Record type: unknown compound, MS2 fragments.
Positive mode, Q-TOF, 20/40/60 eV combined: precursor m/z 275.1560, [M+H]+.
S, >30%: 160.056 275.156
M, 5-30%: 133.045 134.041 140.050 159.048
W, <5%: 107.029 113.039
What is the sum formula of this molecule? C16H19FN2O. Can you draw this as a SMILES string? OCC1CCN(Cc2ccc(F)c3cccnc23)CC1.
